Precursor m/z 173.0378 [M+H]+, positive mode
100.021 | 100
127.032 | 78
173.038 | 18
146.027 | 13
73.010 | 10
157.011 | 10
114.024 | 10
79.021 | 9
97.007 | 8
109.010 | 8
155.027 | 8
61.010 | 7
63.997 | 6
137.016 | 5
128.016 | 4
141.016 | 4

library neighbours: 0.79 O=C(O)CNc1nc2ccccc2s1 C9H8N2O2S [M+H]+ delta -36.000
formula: C6H8N2O2S
precursor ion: C6H9N2O2S+
smiles: Cc1csc(NCC(=O)O)n1
name: 2-[(4-methyl-1,3-thiazol-2-yl)amino]acetic acid
instrument: Orbitrap ID-X
collision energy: NCE 45%
